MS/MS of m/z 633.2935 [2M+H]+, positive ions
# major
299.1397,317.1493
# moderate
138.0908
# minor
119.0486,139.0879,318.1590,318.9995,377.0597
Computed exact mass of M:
316.1423
What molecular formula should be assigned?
C17H20N2O4
What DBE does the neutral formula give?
9
SMILES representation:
CCC(NC(=O)Cc1ccc(C(=O)O)cc1)c1c(C)noc1C
MS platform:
Bruker timsTOF Pro 2
CE:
40 eV
CCS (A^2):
243.2
